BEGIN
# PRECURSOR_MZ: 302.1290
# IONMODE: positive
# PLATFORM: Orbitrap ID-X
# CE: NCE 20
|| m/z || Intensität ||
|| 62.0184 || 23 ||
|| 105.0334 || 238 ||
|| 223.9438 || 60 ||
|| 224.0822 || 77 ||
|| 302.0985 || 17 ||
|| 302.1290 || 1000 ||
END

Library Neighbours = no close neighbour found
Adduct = [M+H]+
Formula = C19H15N3O
Fragments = 224.0822 C13H10N3O+; 105.0334 C7H5O+
Rdbe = 14
Smiles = O=C(c1ccccc1)c1c(N)c(C#N)c(C)n1-c1ccccc1
